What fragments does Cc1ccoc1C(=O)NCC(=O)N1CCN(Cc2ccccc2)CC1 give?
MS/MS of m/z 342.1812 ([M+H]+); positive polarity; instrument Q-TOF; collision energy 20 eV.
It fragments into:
over 30%: 177.140 [C11H17N2+]	342.182 [C19H24N3O3+]
5 to 30%: 138.056 [C7H8NO2+]	166.051 [C8H8NO3+]
up to 5%: 91.054 [C7H7+]	109.029 [C6H5O2+]	170.093 [C7H12N3O2+]
